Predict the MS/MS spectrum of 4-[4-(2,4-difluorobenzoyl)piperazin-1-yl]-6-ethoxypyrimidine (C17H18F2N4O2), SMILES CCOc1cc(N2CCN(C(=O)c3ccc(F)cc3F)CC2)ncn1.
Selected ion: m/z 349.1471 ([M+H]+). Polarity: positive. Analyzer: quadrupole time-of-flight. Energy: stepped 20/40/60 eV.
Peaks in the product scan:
113.0206 ... 13%
141.0156 ... 100%
210.0733 ... 3%
321.1163 ... 8%
349.1480 ... 51%
Collision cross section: 183.5
